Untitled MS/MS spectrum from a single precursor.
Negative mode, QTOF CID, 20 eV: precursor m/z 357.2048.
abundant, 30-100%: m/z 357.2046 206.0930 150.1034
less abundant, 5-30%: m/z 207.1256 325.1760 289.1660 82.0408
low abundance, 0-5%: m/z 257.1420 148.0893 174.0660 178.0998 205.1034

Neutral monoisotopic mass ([M-H]-): 357.2048 + 1.0073 = 358.2121 Da
Of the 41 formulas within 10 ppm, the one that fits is C18H26N6O2 (+1.0 ppm, RDBE 9).
The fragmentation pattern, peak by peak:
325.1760 C17H21N6O-, loss of methanol (CH4O)
289.1660 C15H21N4O2-, loss of C3H4N2
257.1420 C14H17N4O-, loss of C4H8N2O
207.1256 C10H15N4O-, loss of C8H10N2O
206.0930 C10H12N3O2-, loss of C8H13N3
150.1034 C8H12N3-, loss of C10H13N3O2
148.0893 C8H10N3-, loss of C10H15N3O2
82.0408 C3H4N3-, loss of C15H21N3O2
Putative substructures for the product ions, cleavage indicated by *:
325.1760 *C1CC(c2ncc[nH]2)N(CC(=O)Nc2ccnn2C2CCCC2)C1
289.1660 *C1CC(OC)CN1CC(=O)Nc1ccnn1C1CCCC1
257.1420 *C1CC(*)N(CC(=O)Nc2ccnn2C2CCCC2)C1
207.1256 *N(*)CC(=O)Nc1ccnn1C1CCCC1
Spectrum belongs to N-(1-cyclopentyl-1H-pyrazol-5-yl)-2-[(4R)-2-(1H-imidazol-2-yl)-4-methoxypyrrolidin-1-yl]acetamide (C18H26N6O2); structure given as c1(NC(=O)CN2CC(OC)CC2c2ncc[nH]2)ccnn1C1CCCC1.
Because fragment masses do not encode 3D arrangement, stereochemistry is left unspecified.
